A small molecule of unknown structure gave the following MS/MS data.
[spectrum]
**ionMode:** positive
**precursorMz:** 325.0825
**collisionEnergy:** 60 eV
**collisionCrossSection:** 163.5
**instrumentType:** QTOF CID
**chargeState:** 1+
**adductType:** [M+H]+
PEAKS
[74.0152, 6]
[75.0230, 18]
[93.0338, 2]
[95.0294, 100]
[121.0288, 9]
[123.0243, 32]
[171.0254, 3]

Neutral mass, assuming [M+H]+: 325.0825 - 1.0073 = 324.0752 Da.
87 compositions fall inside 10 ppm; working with C15H14F2N2O2S (+2.5 ppm; RDBE 9).
Annotated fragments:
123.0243 C7H4FO+, loss of C8H11FN2OS
121.0288 C7H5O2+, loss of C8H10F2N2S
95.0294 C6H4F+, loss of C9H11FN2O2S
75.0230 C6H3+, loss of C9H12F2N2O2S
74.0152 C6H2+, loss of C9H13F2N2O2S
Annotation: C(F)(F)Oc1ccccc1C(=O)N(c1nc(C)cs1)C1CC1, C15H14F2N2O2S
